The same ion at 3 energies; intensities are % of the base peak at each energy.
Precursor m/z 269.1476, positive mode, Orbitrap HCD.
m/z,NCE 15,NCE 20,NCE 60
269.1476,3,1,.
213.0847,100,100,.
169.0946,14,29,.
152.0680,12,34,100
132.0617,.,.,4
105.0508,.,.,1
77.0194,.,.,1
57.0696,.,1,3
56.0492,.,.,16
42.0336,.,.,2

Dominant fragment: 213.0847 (C7H12F3N2O2+) at low energy, 152.0680 (C6H9F3N+) at high energy.
Question: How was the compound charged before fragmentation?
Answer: [M+H]+
Question: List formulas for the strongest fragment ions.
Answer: 213.0847 C7H12F3N2O2+, 169.0946 C6H12F3N2+, 152.0680 C6H9F3N+, 56.0492 C3H6N+
Question: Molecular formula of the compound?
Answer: C11H19F3N2O2
Question: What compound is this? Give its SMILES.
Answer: CC(C)(C)OC(=O)NC1CNCC(C(F)(F)F)C1
